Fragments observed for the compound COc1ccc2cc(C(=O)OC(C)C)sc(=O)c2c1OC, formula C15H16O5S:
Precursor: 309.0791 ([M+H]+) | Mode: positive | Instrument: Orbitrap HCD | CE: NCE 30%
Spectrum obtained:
STRONG: m/z 252.0086 267.0319
MEDIUM: m/z 223.0060
WEAK: m/z 221.0268
